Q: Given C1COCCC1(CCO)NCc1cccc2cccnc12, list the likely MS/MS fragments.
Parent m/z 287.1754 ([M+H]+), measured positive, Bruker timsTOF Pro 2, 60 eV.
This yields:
mz,intensity
77.0396,63
79.0552,44
81.0709,39
91.0549,34
115.0549,209
116.0510,116
141.0580,224
142.0658,999
CCS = 165.2
